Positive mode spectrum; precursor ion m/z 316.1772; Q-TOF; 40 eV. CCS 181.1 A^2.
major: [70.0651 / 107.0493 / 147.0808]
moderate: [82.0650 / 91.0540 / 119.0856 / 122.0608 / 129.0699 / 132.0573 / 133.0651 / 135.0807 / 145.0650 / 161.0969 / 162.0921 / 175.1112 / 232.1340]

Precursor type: [M+H]+
Anyone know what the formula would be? C16H21N5O2
Can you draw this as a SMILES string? CCOc1ccc(C2CCCN2C(=O)Cn2nnnc2C)cc1
